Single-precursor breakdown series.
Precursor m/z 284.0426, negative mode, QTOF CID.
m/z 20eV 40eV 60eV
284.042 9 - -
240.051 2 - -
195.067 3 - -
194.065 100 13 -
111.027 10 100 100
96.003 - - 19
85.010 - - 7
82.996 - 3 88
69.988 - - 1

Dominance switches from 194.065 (C10H12NOS-) to 111.027 (C6H7S-) across the collision energy range.
- Precursor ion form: [M-H]-
- Which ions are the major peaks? 194.065 C10H12NOS-; 111.027 C6H7S-; 96.003 C5H4S-; 82.996 C4H3S-
- Molecular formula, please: C12H15NO3S2
- Connectivity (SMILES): CCc1ccsc1C(=O)NC1(C(=O)O)CCSC1
- Proper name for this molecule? 3-(3-ethylthiophene-2-amido)thiolane-3-carboxylic acid
